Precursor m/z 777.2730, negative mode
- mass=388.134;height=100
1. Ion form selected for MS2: [2M-H]-
2. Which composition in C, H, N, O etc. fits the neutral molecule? C19H23N3O4S
3. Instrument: Bruker timsTOF Pro 2
4. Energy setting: 20 eV
5. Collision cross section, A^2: 270.8
